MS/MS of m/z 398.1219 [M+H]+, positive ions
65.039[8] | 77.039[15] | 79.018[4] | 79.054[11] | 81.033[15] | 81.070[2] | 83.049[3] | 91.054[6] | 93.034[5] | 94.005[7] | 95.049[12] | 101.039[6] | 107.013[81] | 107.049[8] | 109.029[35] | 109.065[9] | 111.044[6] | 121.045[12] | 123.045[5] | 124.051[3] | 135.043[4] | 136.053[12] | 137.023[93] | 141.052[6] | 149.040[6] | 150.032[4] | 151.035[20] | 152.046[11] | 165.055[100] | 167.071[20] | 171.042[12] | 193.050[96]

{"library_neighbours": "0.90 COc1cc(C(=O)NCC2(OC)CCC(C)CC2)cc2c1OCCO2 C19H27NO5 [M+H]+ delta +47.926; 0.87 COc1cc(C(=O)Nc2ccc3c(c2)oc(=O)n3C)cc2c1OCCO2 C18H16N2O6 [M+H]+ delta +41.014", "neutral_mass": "397.1137", "candidate_formulas": "C19H18F3NO5 (+2.3 ppm), C14H25ClN3O6P (-5.9 ppm), C17H26ClF2NOS2 (+8.5 ppm), C12H26Cl2FN3O6 (-9.2 ppm); 158 CHNOPSFCl formulas within 10 ppm", "formula": "C19H18F3NO5", "precursor_ion": "C19H19F3NO5+", "diagnostic_ions": "77.039 = phenyl", "rdbe": "10", "smiles": "COc1cc(C(=O)NC(CO)c2ccc(C(F)(F)F)cc2)cc2c1OCCO2", "instrument": "Bruker timsTOF Pro 2", "collision_energy": "60 eV", "ccs": "195.3"}
